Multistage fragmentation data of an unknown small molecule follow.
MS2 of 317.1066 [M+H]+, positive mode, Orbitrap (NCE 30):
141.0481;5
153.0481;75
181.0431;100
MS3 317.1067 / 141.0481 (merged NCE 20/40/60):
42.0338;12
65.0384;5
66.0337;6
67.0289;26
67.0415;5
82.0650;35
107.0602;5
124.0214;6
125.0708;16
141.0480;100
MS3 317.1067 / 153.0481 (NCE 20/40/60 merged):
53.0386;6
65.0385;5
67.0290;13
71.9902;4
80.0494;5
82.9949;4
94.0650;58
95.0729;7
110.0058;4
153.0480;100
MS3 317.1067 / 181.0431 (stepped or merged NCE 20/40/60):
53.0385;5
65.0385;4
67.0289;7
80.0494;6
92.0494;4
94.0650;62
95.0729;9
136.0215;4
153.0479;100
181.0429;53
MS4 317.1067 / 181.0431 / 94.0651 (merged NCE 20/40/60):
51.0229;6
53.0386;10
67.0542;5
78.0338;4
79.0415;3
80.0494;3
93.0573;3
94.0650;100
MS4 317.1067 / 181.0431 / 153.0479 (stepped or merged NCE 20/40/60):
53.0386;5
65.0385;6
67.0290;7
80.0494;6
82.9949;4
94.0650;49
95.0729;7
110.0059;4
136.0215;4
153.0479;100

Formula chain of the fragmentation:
C15H17N4O2S+, minus C9H8N2O2 gives C6H9N2S+
C15H17N4O2S+, minus C8H8N2O2 gives C7H9N2S+
C15H17N4O2S+, minus C7H8N2O gives C8H9N2OS+, minus C2HNOS gives C6H8N+
C15H17N4O2S+, minus C7H8N2O gives C8H9N2OS+, minus CO gives C7H9N2S+
1. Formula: C15H16N4O2S
2. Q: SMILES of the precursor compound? Cc1cc(C)nc(SCC(=O)NN=Cc2cccc(O)c2)n1
